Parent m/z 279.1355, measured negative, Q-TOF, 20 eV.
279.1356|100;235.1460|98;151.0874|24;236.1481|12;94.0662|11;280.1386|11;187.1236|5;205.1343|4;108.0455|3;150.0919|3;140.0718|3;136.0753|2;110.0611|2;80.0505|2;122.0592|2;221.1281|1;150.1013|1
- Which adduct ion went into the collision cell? [M-H]-
- Molecular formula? C14H20N2O4
- Formula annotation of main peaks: 235.1460 C13H19N2O2-; 205.1343 C12H17N2O-; 187.1236 C12H15N2-; 151.0874 C8H11N2O-; 108.0455 C6H6NO-; 94.0662 C6H8N-
- Structure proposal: Cc1ccc(C(=O)N(CC(=O)O)C2CCOCC2)n1C
- What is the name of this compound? 2-[1-(1,5-dimethyl-1H-pyrrol-2-yl)-N-(oxan-4-yl)formamido]acetic acid
